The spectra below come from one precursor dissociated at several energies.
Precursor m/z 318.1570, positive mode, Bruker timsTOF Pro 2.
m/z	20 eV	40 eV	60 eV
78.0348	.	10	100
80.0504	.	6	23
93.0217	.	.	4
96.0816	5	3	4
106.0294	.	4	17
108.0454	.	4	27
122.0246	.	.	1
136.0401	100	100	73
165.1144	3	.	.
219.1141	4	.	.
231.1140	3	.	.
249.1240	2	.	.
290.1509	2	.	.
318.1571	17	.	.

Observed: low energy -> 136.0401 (C7H6NO2+) base peak; high energy -> 78.0348 (C5H4N+) base peak.
- Ionized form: [M+H]+
- Formula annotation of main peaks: 136.0401 C7H6NO2+, 108.0454 C6H6NO+, 106.0294 C6H4NO+, 80.0504 C5H6N+, 78.0348 C5H4N+
- Molecular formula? C15H19N5O3
- Enter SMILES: C1(O)(Cn2ccnn2)CCCN(C(=O)c2cccnc2OC)C1
